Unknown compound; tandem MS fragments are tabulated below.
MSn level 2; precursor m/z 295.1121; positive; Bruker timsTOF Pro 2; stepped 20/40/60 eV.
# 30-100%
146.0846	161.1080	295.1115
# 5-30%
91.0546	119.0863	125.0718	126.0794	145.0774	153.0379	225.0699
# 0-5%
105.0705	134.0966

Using [M+H]+, the arithmetic 295.1121 - 1.0073 gives 294.1048 Da for M.
38 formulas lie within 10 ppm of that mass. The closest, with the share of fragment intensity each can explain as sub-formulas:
C12H12F2N6O +2.6 ppm, 100%
C14H18N2O3S +3.4 ppm, 100%
C8H19N6O2PS +6.9 ppm, 100%
The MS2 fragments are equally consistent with C14H18N2O3S and with C12H12F2N6O; C14H18N2O3S is the formula (+3.4 ppm, RDBE 7).
With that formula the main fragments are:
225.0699 C10H13N2O2S+, loss of C4H6O
153.0379 C8H9OS+, loss of C6H10N2O2
126.0794 C6H10N2O+, loss of C8H9O2S
125.0718 C6H9N2O+, loss of C8H10O2S
105.0705 C8H9+, loss of C6H10N2O3S
91.0546 C7H7+, loss of C7H12N2O3S
Rough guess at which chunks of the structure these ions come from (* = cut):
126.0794 *Cc1noc(CCC)n1
125.0718 *Cc1noc(CCC)n1
105.0705 *c1ccc(C)c(C)c1
Assigned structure CCCc1nc(CS(=O)(=O)c2ccc(C)c(C)c2)no1; molecular formula C14H18N2O3S.
